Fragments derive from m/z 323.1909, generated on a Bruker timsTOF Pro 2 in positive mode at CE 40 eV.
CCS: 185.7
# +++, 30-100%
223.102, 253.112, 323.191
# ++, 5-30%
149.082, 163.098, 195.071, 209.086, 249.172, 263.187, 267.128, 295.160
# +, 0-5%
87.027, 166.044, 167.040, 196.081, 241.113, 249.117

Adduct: [M+H]+
Formula: C16H26N4OS
Neutral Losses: C2H4 (ethylene) to 295.160
Smiles: CC(C)(C)C1CN(c2cc(N3CCSCC3)ncn2)CCO1
